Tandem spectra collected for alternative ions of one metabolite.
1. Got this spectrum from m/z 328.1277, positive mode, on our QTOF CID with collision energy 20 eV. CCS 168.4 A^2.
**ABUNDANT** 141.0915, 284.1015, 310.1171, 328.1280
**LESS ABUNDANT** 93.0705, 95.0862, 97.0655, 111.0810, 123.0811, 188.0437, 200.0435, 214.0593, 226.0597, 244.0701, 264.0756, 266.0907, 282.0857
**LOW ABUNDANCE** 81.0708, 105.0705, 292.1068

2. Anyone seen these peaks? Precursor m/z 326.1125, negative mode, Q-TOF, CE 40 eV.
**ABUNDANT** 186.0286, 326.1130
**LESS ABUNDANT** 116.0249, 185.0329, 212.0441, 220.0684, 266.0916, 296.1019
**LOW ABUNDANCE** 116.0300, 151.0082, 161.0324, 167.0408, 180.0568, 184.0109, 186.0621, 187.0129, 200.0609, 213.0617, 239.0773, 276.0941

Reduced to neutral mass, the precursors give 327.1204 from 328.1277 as [M+H]+, 327.1198 from 326.1125 as [M-H]-.
Question: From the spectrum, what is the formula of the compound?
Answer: C15H16F3N3O2
Question: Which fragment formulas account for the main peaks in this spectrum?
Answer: from the [M-H]- precursor, 296.1019 C14H13F3N3O-; 266.0916 C13H11F3N3-; 212.0441 C9H5F3N3-; 186.0286 C7H3F3N3-; 185.0329 C8H4F3N2-
Question: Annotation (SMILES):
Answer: N#Cc1ccc(C(F)(F)F)nc1NC1CCOC2(CCOC2)C1
